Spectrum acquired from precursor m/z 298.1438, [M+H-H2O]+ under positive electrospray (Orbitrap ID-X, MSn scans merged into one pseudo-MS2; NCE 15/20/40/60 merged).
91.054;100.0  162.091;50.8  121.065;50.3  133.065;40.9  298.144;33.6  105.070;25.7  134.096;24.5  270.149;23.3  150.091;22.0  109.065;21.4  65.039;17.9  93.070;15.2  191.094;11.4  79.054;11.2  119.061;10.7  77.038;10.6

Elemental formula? C18H21NO4
Interpreted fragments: 270.149 C17H20NO2+, 162.091 C10H12NO+, 150.091 C9H12NO+, 134.096 C9H12N+, 133.065 C9H9O+, 121.065 C8H9O+, 105.070 C8H9+, 91.054 C7H7+
Substructures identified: amide; alcohol; benzene ring; furan
Molecular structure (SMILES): Cc1ccccc1OCC(=O)NCC(O)(c1ccco1)C1CC1
